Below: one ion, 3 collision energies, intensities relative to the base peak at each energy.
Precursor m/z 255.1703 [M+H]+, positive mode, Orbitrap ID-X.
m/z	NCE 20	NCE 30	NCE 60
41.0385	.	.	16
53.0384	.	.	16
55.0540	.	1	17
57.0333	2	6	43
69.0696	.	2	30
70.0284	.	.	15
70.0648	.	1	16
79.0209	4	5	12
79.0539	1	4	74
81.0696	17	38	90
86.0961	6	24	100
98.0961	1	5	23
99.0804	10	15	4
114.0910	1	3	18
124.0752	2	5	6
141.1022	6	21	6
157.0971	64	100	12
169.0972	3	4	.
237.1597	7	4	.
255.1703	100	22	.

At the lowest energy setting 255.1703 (C13H23N2O3+) is the base peak; at the highest, 86.0961 (C5H12N+) is.
- Fragment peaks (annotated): 157.0971 C7H13N2O2+; 141.1022 C7H13N2O+; 114.0910 C6H12NO+; 99.0804 C6H11O+; 98.0961 C6H12N+; 86.0961 C5H12N+; 81.0696 C6H9+; 79.0539 C6H7+
- Empirical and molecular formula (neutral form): C13H22N2O3
- Assigned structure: CCC1(CC)NC(=O)N(CC2CCCOC2)C1=O
- What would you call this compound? 5,5-diethyl-3-[(oxan-3-yl)methyl]imidazolidine-2,4-dione
